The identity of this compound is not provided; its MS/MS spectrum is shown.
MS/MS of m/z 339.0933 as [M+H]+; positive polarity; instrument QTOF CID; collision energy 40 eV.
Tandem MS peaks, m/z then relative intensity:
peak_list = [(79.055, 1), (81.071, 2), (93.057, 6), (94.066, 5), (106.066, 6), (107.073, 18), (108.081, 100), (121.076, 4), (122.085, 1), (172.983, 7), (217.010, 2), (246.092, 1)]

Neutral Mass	338.0856
Precursor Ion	C16H20ClN2O2S+
Fragments	172.983 C7H6ClOS+; 108.081 C7H10N+; 107.073 C7H9N+
Formula	C16H19ClN2O2S
Rdbe	8
Groups	secondary amine, benzene ring, pyridine, aryl chloride
Smiles	CCS(=O)(=O)c1cc(Cl)cc(CNCc2ccc(C)nc2)c1
